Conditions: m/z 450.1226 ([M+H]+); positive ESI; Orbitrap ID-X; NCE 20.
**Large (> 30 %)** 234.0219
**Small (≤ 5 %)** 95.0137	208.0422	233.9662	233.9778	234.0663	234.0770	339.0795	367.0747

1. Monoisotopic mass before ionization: 449.1158
2. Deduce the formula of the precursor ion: C22H20N5O4S+
3. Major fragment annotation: 234.0219 C11H8NO3S+
4. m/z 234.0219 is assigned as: C11H8NO3S+
5. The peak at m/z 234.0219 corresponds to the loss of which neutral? C11H12N4O
6. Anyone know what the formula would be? C22H19N5O4S
7. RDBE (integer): 16
8. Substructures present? amide; benzene ring; furan; thiophene; pyrazole
9. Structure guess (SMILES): c1(NC(=O)c2ccco2)cc(C)c(C(=O)NC(C(=O)Nc2cn[nH]c2)c2ccccc2)s1
